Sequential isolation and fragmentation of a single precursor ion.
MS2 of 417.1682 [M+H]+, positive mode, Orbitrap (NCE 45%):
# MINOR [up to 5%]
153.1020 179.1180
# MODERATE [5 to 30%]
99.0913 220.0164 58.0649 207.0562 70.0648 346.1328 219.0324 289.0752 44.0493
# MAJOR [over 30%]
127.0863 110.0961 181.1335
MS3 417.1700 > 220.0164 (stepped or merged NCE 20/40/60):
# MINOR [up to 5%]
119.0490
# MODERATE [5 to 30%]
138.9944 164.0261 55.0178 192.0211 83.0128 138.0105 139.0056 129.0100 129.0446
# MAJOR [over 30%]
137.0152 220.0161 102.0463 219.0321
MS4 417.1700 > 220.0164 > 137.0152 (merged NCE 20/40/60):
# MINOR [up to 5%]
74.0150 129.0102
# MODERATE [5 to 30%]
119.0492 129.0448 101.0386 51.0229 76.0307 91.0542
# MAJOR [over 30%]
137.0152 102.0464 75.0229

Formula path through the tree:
C21H26ClN4O3+ -(C10H19N3O)-> C11H7ClNO2+
formula	C21H25ClN4O3
smiles	CN1CCC(N2CCC(NC(=O)Cc3coc(-c4ccc(Cl)cc4)n3)CC2)C1=O
